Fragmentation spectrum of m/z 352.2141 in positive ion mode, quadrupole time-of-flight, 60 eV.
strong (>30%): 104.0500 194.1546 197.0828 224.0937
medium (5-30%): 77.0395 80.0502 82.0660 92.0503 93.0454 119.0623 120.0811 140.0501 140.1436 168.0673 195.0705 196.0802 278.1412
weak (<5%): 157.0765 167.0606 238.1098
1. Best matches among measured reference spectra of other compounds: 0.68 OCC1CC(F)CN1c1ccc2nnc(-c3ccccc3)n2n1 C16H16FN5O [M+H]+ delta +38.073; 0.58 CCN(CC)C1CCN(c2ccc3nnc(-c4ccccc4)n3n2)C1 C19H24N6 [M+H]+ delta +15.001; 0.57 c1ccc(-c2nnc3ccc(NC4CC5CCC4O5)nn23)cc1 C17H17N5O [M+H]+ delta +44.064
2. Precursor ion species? [M+H]+
3. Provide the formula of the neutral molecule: C20H25N5O
4. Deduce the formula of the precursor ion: C20H26N5O+
5. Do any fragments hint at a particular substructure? 77.0395 = phenyl
6. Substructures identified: alcohol, benzene ring, piperidine
7. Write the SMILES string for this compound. CC(C)(C)C1CCN(c2ccc3nnc(-c4ccccc4)n3n2)CC1O
